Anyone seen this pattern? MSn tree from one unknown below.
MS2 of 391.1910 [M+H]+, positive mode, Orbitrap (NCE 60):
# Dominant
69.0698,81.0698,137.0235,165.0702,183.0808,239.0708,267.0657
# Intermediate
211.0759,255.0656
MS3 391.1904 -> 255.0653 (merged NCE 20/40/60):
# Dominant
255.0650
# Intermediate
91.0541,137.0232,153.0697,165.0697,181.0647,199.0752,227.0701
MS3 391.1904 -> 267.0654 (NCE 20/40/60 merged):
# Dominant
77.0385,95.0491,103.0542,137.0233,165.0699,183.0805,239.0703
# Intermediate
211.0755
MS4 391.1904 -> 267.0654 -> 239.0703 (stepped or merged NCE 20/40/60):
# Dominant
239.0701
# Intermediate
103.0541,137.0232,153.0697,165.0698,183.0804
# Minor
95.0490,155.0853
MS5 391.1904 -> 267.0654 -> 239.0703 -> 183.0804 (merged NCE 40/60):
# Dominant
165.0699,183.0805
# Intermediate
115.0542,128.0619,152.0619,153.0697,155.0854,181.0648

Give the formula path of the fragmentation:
C25H27O4+ -(C10H16)-> C15H11O4+
C25H27O4+ -(C9H16)-> C16H11O4+ -(CO)-> C15H11O3+ -(C2O2)-> C13H11O+
{"formula": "C25H26O4", "class": "Isoflav-2-enes", "smiles": "c1oc2cc(O)ccc2c(=O)c1-c1ccc(O)c(CC=C(C)CCC=C(C)C)c1", "name": "Corylifol A", "main_family": "Fabaceae"}
